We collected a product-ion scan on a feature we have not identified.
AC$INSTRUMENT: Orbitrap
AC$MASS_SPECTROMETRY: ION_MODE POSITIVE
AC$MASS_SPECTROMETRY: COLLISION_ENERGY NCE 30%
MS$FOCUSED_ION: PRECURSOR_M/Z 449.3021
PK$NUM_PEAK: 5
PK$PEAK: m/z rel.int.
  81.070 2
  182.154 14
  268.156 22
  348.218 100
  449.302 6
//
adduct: [M+H]+
formula: C26H36N6O
smiles: C1CC(NC2CCC(Nc3nccc(-c4ccc5nn(C)c(C(C)C)c5c4)n3)CC2)CCO1
